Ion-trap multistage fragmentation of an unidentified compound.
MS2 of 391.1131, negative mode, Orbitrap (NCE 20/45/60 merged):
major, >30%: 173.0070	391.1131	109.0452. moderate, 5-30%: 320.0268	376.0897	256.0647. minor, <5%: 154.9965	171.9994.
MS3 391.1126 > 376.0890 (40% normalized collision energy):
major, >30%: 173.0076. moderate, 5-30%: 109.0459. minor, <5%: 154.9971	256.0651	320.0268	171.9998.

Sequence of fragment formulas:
C19H20FN2O4S- -(CH3)-> C18H17FN2O4S-
1. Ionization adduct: [M-H]-
2. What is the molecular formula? C19H21FN2O4S
3. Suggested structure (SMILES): Cc1cc(F)ccc1S(=O)(=O)Nc1ccc2c(c1)N(C)C(=O)C(C)(C)CO2
